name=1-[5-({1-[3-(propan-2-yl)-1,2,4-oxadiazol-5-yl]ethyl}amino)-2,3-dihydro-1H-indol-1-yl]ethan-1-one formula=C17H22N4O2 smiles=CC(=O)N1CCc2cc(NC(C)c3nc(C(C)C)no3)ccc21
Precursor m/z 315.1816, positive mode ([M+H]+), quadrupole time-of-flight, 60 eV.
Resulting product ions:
TALL (> 30 %): 118.066 [C8H8N+]; 119.073 [C8H9N+]; 133.077 [C8H9N2+]; 134.084 [C8H10N2+] | MEDIUM (5–30 %): 91.054 [C7H7+]; 106.065 [C7H8N+]; 116.049 [C8H6N+]; 117.058 [C8H7N+]; 132.069 [C8H8N2+]; 132.082 [C9H10N+]; 133.089 [C9H11N+]; 144.081 [C10H10N+]; 159.092 [C10H11N2+]; 160.099 [C10H12N2+]; 161.107 [C10H13N2+]; 203.119 [C12H15N2O+] | SHORT (≤ 5 %): 117.070 [C9H9+]; 145.077 [C9H9N2+]; 146.084 [C9H10N2+]; 160.077 [C10H10NO+]
Ion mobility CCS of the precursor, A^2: 185.6
